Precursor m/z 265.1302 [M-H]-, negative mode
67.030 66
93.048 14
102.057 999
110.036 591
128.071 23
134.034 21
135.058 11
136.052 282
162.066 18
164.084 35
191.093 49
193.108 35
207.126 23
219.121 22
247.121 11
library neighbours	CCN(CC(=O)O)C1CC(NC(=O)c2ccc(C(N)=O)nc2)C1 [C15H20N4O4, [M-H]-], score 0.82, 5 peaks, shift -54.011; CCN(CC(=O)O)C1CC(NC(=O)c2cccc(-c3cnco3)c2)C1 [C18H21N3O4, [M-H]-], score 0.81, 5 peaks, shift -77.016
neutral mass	266.1379
formula	C12H18N4O3
fragments	136.052 C6H6N3O-, 110.036 C4H4N3O-, 102.057 C4H8NO2-
groups	carboxylic acid, amide, tertiary amine, pyrazole
smiles	N(CC)(CC(=O)O)C1CC(NC(=O)c2ccn[nH]2)C1
instrument	Bruker timsTOF Pro 2
collision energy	40 eV
ccs	159.3
